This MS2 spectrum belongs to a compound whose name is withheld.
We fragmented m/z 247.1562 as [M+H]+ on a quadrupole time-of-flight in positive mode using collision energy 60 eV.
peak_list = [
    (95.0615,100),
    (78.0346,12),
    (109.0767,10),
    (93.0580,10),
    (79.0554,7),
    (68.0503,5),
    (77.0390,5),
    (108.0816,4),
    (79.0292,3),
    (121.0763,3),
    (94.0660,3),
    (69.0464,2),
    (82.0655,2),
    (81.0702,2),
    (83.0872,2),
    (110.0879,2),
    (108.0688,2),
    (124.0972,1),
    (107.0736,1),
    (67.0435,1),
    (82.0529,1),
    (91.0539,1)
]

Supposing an [M+H]+ ion, M works out to 247.1562 - 1.0073 = 246.1489 Da.
Neutral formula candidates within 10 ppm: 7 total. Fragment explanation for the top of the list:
C10H19FN4O2 -1.1 ppm, 85%
C11H23N2O2P -3.2 ppm, 85%
C13H18N4O +3.5 ppm, 98%
C12H23ClN2O -3.9 ppm, 10%
C8H18F4N4 +8.8 ppm, 6%
Best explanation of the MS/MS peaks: C13H18N4O (+3.5 ppm, RDBE 7).
Working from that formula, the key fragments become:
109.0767 C6H9N2+, loss of C7H10N2O
95.0615 C5H7N2+, loss of C8H12N2O
79.0292 C4H3N2+, loss of C9H16N2O
78.0346 C5H4N+, loss of C8H15N3O
Pieces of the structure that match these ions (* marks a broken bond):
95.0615 *Cn1ccc(C)n1
79.0292 *n1ccc(C)n1
Identified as Cc1ccn(Cc2nc(C(C)C3(C)CC3)no2)n1 (molecular formula C13H18N4O).
